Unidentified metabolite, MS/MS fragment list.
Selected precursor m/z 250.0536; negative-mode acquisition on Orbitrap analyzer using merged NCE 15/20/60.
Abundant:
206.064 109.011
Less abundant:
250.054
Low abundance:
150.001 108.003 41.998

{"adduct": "[M-H]-", "formula": "C12H13NO3S", "smiles": "CC(C)C(C(=O)O)n1sc2ccccc2c1=O"}
